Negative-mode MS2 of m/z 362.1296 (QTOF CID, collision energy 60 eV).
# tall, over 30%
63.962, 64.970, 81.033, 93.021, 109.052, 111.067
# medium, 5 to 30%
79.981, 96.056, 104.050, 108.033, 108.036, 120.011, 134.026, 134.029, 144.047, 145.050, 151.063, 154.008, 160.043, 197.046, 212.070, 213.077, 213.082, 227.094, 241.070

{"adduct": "[M-H]-", "formula": "C16H21N5O3S", "smiles": "Cc1ccc(S(=O)(=O)NC2CC2)cc1C(=O)N(C)Cc1nncn1C", "name": "5-(cyclopropylsulfamoyl)-N,2-dimethyl-N-[(4-methyl-4H-1,2,4-triazol-3-yl)methyl]benzamide"}
